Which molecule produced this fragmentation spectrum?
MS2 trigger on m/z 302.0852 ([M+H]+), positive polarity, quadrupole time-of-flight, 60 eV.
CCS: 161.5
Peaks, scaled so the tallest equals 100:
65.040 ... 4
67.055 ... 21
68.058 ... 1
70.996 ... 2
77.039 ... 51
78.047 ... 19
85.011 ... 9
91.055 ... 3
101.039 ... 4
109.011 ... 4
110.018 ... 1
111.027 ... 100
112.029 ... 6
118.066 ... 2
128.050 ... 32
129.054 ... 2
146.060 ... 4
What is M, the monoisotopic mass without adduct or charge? 301.0773. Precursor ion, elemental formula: C16H16NO3S+. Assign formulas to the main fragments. 128.050 C9H6N+; 111.027 C6H7S+; 77.039 C6H5+. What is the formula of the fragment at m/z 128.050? C9H6N+. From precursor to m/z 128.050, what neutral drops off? C7H10O3S. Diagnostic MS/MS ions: 91.055 = benzyl/tropylium, 77.039 = phenyl. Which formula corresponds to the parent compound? C16H15NO3S. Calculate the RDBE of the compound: 10. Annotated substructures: ester; lactam; benzene ring; thiophene. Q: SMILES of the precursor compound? O=C1CC(C(=O)OCCc2cccs2)c2ccccc2N1.
